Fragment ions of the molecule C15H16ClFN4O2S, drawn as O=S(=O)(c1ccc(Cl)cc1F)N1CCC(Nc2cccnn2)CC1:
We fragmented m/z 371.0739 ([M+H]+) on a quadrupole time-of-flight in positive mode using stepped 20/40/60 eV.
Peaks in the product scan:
96.0562 14
128.9908 20
144.9857 27
156.9970 6
192.9529 52
221.9794 10
276.0264 15
371.0747 100
Ion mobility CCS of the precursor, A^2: 178.1
